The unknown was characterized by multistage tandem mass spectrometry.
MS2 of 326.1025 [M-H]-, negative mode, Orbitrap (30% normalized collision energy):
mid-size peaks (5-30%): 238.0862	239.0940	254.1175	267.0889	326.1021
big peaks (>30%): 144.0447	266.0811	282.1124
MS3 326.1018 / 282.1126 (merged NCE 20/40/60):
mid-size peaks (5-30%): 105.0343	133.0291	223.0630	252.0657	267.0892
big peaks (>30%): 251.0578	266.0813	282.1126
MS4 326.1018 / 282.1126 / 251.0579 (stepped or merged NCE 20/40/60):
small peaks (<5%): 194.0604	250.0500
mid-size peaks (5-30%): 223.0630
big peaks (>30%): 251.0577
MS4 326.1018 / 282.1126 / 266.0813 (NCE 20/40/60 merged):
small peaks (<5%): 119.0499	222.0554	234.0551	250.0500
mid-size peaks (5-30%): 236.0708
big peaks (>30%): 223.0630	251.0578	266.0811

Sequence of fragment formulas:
C18H16NO5-, minus CO2 gives C17H16NO3-, minus C2H7 gives C15H9NO3-
C18H16NO5-, minus CO2 gives C17H16NO3-, minus CH4 gives C16H12NO3-
1. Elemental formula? C18H17NO5
2. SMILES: c1ccc(C(=O)O)c(NC(=O)C=Cc2ccc(OC)c(OC)c2)c1
3. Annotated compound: tranilast
